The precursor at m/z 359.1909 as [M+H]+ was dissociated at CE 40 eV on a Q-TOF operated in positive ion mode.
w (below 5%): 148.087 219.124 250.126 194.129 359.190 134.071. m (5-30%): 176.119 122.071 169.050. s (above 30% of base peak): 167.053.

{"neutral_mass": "358.1827", "precursor_ion": "C19H27N4OS+", "fragments": "219.124 C11H15N4O+; 176.119 C10H14N3+; 167.053 C9H11OS+; 148.087 C8H10N3+; 122.071 C6H8N3+", "formula": "C19H26N4OS", "rdbe": "9", "groups": "amide, aniline nitrogen, piperidine, thiophene", "smiles": "CCCc1cc(C(=O)NC2CCCN(c3ccc(C)nn3)C2)sc1C", "name": "5-methyl-N-[1-(6-methylpyridazin-3-yl)piperidin-3-yl]-4-propylthiophene-2-carboxamide"}
